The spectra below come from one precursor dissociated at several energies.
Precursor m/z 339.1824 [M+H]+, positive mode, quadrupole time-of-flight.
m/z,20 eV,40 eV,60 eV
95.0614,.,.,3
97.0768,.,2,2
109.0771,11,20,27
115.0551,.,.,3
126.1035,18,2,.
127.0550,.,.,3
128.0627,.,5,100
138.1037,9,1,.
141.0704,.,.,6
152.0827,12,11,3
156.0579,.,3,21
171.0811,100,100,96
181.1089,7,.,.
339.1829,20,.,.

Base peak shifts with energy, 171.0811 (C12H11O+) first, then 128.0627 (C10H8+) at the top of the ramp.
{"fragments": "171.0811 C12H11O+, 152.0827 C7H10N3O+, 128.0627 C10H8+, 126.1035 C6H12N3+, 109.0771 C6H9N2+", "formula": "C19H22N4O2", "smiles": "COc1ccc2cc(CNC(=O)NCCc3ccnn3C)ccc2c1"}
